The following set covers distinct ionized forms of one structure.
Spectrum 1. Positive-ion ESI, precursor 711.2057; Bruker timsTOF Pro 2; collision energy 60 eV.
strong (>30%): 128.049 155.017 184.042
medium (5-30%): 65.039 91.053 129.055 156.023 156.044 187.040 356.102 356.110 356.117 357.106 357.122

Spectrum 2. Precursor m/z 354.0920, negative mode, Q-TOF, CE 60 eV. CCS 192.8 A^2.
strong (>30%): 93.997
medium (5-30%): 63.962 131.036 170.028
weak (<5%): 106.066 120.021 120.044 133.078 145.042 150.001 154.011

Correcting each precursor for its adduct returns 355.0992 from 711.2057 as [2M+H]+; 355.0993 from 354.0920 as [M-H]-.
Which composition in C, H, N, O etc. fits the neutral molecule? C18H17N3O3S. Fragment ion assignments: from the [M-H]- precursor, 170.028 C7H8NO2S-; 131.036 C8H5NO-; 106.066 C7H8N-; 93.997 CH4NO2S-; 63.962 O2S-. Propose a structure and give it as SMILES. N(C)S(=O)(=O)c1cccc(CNC(=O)c2ccc3ccccc3n2)c1.
